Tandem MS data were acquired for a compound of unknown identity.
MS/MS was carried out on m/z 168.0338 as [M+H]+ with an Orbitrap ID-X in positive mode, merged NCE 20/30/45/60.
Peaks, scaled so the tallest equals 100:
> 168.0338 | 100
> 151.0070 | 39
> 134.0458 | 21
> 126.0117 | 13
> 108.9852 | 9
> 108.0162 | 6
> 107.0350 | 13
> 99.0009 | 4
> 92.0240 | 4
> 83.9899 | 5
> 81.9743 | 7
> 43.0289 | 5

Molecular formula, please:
C5H5N5S
Name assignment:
6-Thioguanine
Compound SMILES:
Sc1nc(N)nc2nc[nH]c12
List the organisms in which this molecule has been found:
Paris polyphylla
